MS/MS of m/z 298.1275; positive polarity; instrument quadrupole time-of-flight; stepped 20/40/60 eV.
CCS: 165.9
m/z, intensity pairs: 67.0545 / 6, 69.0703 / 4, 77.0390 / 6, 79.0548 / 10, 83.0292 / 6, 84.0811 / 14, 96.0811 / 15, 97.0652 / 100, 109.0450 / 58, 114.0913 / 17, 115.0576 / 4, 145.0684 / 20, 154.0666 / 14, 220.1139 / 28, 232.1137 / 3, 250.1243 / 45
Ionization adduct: [M+H]+
Neutral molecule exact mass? 297.1199
Elemental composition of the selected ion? C15H21FNO2S+
Base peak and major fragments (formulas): 250.1243 C14H17FNO2+, 220.1139 C13H15FNO+, 145.0684 C7H13OS+, 114.0913 C6H12NO+, 109.0450 C7H6F+, 97.0652 C6H9O+, 96.0811 C6H10N+, 84.0811 C5H10N+
Annotate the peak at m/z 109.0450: C7H6F+
What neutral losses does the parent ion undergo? CH4S (methanethiol) to 250.1243
Which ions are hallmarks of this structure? 109.0450 = fluorobenzyl; 77.0390 = phenyl
From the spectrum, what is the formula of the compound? C15H20FNO2S
What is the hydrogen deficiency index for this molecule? 6
Which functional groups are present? amide, thioether, benzene ring, aryl fluoride
Propose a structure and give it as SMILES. CSC1(CNC(=O)Cc2ccccc2F)CCOCC1
Identity: 2-(2-fluorophenyl)-N-{[4-(methylsulfanyl)oxan-4-yl]methyl}acetamide
